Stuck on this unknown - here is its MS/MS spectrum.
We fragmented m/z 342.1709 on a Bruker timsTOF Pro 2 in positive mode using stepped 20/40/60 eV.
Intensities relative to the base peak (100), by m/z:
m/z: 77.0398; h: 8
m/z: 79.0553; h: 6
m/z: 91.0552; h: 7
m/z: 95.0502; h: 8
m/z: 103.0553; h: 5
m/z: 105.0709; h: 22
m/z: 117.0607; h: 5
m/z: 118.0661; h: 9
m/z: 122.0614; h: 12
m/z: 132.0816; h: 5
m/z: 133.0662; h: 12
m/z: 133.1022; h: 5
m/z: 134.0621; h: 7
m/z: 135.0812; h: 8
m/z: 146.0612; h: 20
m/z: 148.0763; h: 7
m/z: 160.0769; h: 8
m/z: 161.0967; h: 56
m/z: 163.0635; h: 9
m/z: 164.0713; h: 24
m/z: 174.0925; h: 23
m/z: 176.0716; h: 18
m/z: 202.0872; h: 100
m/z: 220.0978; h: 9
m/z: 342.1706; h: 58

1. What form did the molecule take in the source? [M+H]+
2. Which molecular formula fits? C20H23NO4
3. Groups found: lactam; alcohol; benzene ring
4. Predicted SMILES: CCc1cccc(OCC(O)COc2ccc3c(c2)NC(=O)CC3)c1
